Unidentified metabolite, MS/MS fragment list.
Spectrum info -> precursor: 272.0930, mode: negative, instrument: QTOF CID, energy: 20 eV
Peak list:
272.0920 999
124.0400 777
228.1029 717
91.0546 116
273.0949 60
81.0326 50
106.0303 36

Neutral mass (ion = [M-H]-): 272.0930 + 1.0073 = 273.1003 Da.
Mass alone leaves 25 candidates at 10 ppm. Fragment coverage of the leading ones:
C15H15NO4 +0.6 ppm, 94%
C8H15N7O2S -1.9 ppm, 97%
C10H16ClN5O2 +3.7 ppm, 97%
C9H16N5O3P +4.4 ppm, 97%
Parsimony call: C15H15NO4 (+0.6 ppm, RDBE 9) beats C8H15N7O2S, which covers the fragments equally but needs more heteroatom kinds.
Interpreting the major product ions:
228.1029 C14H14NO2-, loss of carbon dioxide (CO2)
124.0400 C6H6NO2-, loss of C9H8O2
106.0303 C6H4NO-, loss of C9H10O3
91.0546 C7H7-, loss of C8H7NO4
81.0326 C5H5O-, loss of C10H9NO3
Match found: C15H15NO4 / Cc1occc1C(=O)NCCc1cccc(C(=O)O)c1
